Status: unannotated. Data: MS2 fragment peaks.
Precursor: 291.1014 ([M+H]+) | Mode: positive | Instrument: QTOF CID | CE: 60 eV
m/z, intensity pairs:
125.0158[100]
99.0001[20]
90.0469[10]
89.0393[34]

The [M+H]+ assignment implies a neutral mass of 291.1014 - 1.0073 = 290.0941 Da.
formula_candidates=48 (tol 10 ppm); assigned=C14H15ClN4O; error=+2.4 ppm; rdbe=9
Explained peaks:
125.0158 C7H6Cl+, loss of C7H10N4O; chlorobenzyl
90.0469 C7H6+, loss of C7H10ClN4O
89.0393 C7H5+, loss of C7H11ClN4O
The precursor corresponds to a C14H15ClN4O species with structure Cc1n[nH]nc1C(=O)N(Cc1ccc(Cl)cc1)C1CC1.
